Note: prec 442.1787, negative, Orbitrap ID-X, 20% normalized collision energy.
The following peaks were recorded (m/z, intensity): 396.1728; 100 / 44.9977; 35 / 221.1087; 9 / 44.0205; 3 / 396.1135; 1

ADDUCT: [M+HCOO]-
CANDIDATE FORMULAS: C22H24FN3O3 (+0.8 ppm), C16H30Cl2FN5O (-1.6 ppm), C21H29ClFNO3 (-3.8 ppm); 43 CHNOPSFCl formulas within 5 ppm
FORMULA: C22H24FN3O3
SMILES: O=C(NC1CCN(C(=O)C2NCCOc3ccccc32)CC1)c1ccc(F)cc1
